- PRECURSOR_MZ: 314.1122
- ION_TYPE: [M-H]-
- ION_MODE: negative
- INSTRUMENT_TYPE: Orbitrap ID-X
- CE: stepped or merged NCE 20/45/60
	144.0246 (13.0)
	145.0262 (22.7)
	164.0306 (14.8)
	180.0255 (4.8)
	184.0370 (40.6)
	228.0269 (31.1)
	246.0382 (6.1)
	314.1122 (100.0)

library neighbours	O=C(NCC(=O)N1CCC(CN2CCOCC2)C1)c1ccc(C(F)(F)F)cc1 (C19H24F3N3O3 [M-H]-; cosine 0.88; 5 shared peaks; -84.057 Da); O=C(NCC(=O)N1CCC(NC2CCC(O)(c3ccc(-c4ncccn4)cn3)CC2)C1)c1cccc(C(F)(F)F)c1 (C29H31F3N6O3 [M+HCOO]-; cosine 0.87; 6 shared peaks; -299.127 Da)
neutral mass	315.1195
candidate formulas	C14H16F3N3O2 (0.0 ppm), C15H20F2NO2P (-1.6 ppm), C7H16F3N9S (-2.1 ppm), C11H17F4N3O3 (-3.6 ppm); 24 CHNOPSFCl formulas within 5 ppm
formula	C14H16F3N3O2
groups	amide, primary amine, benzene ring, pyrrolidine, trifluoromethyl
smiles	NC1CCN(C(=O)CNC(=O)c2cccc(C(F)(F)F)c2)C1
